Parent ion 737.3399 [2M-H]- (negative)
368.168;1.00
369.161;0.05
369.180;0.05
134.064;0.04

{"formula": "C17H27N3O4S", "fragments": "134.064 C5H12NOS-", "smiles": "CC(=O)Nc1ccc(S(=O)(=O)NCC(C(C)C)N2CCOCC2)cc1", "instrument": "Bruker timsTOF Pro 2", "collision_energy": "stepped 20/40/60 eV", "ccs": "261.6"}
